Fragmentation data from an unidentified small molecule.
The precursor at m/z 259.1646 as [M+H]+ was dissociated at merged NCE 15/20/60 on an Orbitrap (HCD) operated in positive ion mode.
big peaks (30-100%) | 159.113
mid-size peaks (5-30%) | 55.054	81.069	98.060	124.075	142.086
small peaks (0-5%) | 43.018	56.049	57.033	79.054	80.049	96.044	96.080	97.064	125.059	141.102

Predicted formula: C12H22N2O4
Identify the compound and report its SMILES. CC(C)(C)OC(=O)NC(CO)CC1CCNC1=O
